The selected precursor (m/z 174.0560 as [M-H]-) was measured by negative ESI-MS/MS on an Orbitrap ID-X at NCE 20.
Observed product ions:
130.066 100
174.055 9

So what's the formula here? C10H9NO2
Which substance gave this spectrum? 4-methyl-1H-indole-3-carboxylic acid
Best-matching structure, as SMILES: Cc1cccc2[nH]cc(C(=O)O)c12
